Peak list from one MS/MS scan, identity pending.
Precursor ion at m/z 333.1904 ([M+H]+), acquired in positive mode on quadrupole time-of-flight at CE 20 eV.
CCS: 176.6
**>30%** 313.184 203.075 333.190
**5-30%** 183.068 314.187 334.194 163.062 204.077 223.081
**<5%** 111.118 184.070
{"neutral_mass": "332.1824", "fragments": "313.184 C15H23F2N4O+; 223.081 C7H10F3N4O+; 203.075 C7H9F2N4O+; 183.068 C7H8FN4O+", "neutral_losses": "FH (hydrogen fluoride) to 313.184", "formula": "C15H23F3N4O", "rdbe": "5", "smiles": "CC(C1CCCCC1)N(C)C(=O)Nc1cn(C)nc1C(F)(F)F"}
